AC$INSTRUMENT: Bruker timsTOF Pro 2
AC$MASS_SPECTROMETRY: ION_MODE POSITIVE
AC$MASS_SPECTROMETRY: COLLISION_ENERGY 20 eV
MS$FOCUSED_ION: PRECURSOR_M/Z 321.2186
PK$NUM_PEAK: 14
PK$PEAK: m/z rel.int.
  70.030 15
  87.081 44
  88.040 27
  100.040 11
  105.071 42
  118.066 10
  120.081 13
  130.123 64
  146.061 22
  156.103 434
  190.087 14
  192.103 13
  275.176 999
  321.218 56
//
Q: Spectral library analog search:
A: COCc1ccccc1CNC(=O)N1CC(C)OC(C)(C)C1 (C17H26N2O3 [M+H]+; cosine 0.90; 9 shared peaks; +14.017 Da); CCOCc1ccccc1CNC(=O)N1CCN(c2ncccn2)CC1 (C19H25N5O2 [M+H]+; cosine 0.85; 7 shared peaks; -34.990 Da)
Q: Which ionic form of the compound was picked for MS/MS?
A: [M+H]+
Q: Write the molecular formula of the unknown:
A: C18H28N2O3
Q: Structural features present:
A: urea, benzene ring, morpholine
Q: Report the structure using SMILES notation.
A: CCOCc1ccccc1CNC(=O)N1CCOC(C)(CC)C1
